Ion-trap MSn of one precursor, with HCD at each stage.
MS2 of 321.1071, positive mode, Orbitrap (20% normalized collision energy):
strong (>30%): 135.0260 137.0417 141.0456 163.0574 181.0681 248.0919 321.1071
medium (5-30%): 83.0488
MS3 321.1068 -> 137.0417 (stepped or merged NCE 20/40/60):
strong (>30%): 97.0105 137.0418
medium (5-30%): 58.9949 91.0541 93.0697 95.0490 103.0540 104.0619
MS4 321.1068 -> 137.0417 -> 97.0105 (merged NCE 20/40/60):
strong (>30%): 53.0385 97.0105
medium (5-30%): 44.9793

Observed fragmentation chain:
C16H18FN2O2S+ -(C8H9FN2O2)-> C8H9S+ -(C3H4)-> C5H5S+
{"adduct": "[M+H]+", "formula": "C16H17FN2O2S", "smiles": "O=C(NC(c1cccs1)C1CCOCC1)c1cncc(F)c1"}
